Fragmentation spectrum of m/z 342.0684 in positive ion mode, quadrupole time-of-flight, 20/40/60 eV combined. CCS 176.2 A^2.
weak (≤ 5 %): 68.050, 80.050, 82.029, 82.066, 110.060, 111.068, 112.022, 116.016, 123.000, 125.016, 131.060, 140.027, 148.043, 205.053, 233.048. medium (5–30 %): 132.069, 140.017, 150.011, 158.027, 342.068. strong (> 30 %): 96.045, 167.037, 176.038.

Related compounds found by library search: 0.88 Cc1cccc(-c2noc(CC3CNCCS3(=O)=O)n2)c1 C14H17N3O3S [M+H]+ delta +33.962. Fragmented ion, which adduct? [M+H]+. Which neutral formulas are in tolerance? C13H8FN9S (+1.1 ppm), C14H16ClN3O3S (+3.0 ppm), C10H15NO12 (+5.0 ppm), C15H17ClNO4P (+8.1 ppm); 104 CHNOPSFCl formulas within 10 ppm. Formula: C14H16ClN3O3S. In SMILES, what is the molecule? Cc1ccc(Cl)cc1-c1noc(CC2CNCCS2(=O)=O)n1.
